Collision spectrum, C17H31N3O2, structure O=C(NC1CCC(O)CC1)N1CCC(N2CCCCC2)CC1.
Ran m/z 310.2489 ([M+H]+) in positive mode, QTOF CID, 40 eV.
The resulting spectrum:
81.070 4 C6H9+
82.066 2 C5H8N+
84.081 100 C5H10N+
86.097 20 C5H12N+
98.096 4 C6H12N+
110.060 4 C6H8NO+
112.076 4 C6H10NO+
124.113 61 C8H14N+
127.088 4 C6H11N2O+
150.129 3 C10H16N+
167.119 85 C9H15N2O+
169.170 14 C10H21N2+
195.150 24 C11H19N2O+
225.160 4 C12H21N2O2+
310.249 8 C17H32N3O2+
